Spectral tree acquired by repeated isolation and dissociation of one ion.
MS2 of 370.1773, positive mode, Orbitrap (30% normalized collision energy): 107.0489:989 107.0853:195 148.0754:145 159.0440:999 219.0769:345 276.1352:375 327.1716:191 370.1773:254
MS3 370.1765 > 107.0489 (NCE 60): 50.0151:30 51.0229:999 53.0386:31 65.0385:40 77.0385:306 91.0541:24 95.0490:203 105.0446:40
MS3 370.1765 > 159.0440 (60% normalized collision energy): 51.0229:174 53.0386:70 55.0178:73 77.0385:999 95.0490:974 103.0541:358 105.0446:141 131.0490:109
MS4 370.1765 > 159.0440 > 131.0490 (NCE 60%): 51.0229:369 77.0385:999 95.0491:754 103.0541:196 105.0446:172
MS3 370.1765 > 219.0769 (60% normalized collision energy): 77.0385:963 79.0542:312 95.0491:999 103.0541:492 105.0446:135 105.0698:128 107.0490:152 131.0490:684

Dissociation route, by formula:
C20H24N3O4+ -(C13H17N3O3)-> C7H7O+
C20H24N3O4+ -(C10H17N3O2)-> C10H7O2+ -(CO)-> C9H7O+
C20H24N3O4+ -(C9H13NO)-> C11H11N2O3+
Adduct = [M+H]+
Formula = C20H23N3O4
Smiles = c1cccc2c1OCCC21NC(=O)N(CCCC2(C#N)CCOCC2)C1=O
